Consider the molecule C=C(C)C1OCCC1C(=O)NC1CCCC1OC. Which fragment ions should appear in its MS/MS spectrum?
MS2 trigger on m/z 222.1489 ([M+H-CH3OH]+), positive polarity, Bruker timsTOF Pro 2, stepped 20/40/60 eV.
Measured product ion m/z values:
| m/z | rel. int. | ion |
|---|---|---|
| 222.149 | 100 | C13H20NO2+ |
| 152.108 | 89 | C9H14NO+ |
| 84.081 | 43 | C5H10N+ |
| 156.102 | 27 | C8H14NO2+ |
| 86.062 | 20 | C4H8NO+ |
| 111.081 | 15 | C7H11O+ |
| 113.097 | 11 | C7H13O+ |
| 138.091 | 5 | C8H12NO+ |
Collision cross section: 149.1
